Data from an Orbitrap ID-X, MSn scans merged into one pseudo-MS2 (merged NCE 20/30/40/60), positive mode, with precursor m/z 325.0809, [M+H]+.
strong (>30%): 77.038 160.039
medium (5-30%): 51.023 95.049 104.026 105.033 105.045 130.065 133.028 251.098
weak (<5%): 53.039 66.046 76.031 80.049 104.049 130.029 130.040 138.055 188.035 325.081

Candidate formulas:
C10H15ClF2N6S (+0.2 ppm), C13H16F3O4P (-0.6 ppm), C12H21ClN2O2S2 (+1.0 ppm), C17H12N2O5 (-3.1 ppm), C11H17ClN2O7 (+3.7 ppm); 42 CHNOPSFCl formulas within 5 ppm
Elemental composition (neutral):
C17H12N2O5
Annotated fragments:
160.039 C9H6NO2+, 133.028 C8H5O2+, 77.038 C6H5+
Motif-indicating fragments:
105.033 = benzoyl, 77.038 = phenyl
Putative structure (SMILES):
O=C(CN1C(=O)c2ccccc2C1=O)Nc1ccc2c(c1)OCO2
